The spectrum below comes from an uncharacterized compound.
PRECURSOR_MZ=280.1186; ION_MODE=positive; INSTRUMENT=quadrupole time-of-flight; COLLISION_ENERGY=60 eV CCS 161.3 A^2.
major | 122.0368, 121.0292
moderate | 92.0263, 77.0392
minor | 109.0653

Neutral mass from [M+H]+: 280.1186 - 1.0073 = 279.1113 Da.
Taking C14H17NO5 from the 19 candidates at 10 ppm (+2.3 ppm error, RDBE 7).
With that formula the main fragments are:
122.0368 C7H6O2+, loss of C7H12NO3
121.0292 C7H5O2+, loss of C7H13NO3
92.0263 C6H4O+, loss of C8H14NO4
77.0392 C6H5+, loss of C8H13NO5; phenyl
Proposed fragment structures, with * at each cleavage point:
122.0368 *Oc1ccccc1OC
121.0292 *Oc1ccccc1OC
77.0392 *c1ccccc1*
This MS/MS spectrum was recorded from COc1ccccc1OCC(=O)NC1(C(=O)O)CCC1, which has the formula C14H17NO5.
